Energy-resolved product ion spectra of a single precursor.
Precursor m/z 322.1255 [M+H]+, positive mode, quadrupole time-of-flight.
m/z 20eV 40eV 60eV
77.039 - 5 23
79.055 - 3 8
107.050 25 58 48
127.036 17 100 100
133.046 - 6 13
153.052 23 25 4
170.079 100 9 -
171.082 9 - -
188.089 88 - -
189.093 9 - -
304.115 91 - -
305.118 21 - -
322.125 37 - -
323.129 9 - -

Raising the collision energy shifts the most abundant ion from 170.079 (C9H10F2N+) to 127.036 (C7H5F2+).
Annotate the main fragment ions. 304.115 C17H16F2NO2+; 188.089 C9H12F2NO+; 170.079 C9H10F2N+; 153.052 C9H7F2+; 127.036 C7H5F2+; 77.039 C6H5+. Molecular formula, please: C17H17F2NO3. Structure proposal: O=C(Cc1cccc(O)c1)NCC(O)Cc1ccc(F)cc1F.
